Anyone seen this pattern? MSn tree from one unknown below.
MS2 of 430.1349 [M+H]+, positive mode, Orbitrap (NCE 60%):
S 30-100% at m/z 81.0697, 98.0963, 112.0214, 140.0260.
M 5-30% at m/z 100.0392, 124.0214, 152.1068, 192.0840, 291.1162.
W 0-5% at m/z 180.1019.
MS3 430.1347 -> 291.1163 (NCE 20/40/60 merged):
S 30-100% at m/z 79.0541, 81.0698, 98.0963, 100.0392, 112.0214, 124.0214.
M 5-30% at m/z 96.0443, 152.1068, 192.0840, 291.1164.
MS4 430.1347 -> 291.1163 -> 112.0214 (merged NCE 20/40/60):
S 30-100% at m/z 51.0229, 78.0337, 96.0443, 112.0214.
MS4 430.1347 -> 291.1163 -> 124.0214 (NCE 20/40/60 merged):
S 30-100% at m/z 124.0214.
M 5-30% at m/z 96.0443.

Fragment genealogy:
C22H25ClN3O2S+ -(C7H6ClN)-> C15H19N2O2S+ -(C10H13NO2)-> C5H6NS+
C22H25ClN3O2S+ -(C7H6ClN)-> C15H19N2O2S+ -(C9H13NO2)-> C6H6NS+
FORMULA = C22H24ClN3O2S
SMILES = O=C(C1CC(=O)N(c2ccc(Cl)cc2)C1)N1CCC(CSc2ccccn2)CC1
